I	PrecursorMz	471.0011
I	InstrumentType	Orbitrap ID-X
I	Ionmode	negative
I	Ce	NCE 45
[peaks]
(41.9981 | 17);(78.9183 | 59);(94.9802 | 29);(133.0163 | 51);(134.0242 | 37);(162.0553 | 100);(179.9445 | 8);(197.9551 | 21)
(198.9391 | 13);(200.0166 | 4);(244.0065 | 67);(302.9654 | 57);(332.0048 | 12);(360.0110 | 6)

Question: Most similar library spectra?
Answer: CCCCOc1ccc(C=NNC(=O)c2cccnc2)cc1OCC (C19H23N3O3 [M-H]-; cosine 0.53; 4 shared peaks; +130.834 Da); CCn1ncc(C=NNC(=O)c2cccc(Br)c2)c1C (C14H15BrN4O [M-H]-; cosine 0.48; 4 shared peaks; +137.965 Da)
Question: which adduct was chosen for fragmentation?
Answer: [M-H]-
Question: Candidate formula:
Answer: C21H17BrN2O4S
Question: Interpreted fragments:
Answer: 244.0065 C12H6NO3S-, 197.9551 C7H5BrNO-, 162.0553 C9H8NO2-, 78.9183 Br-, 41.9981 CNO-
Question: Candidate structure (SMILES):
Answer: c1cc(C=NNC(=O)c2ccc(Br)cc2)cc(OCC)c1OC(=O)c1cccs1
